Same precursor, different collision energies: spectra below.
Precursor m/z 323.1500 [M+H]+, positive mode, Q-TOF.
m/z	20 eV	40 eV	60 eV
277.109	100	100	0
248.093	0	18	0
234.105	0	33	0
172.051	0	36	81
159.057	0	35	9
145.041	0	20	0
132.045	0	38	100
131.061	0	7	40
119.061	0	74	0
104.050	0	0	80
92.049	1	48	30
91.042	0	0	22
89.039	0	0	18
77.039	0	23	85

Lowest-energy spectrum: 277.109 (C16H13N4O+) on top. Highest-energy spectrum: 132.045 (C8H6NO+) on top.
Main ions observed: 277.109 C16H13N4O+; 172.051 C9H6N3O+; 132.045 C8H6NO+; 104.050 C7H6N+; 92.049 C6H6N+; 91.042 C6H5N+; 89.039 C7H5+; 77.039 C6H5+. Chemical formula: C18H18N4O2. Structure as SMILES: CCOCc1cccc(NC(=O)c2ncn(-c3ccccc3)n2)c1.
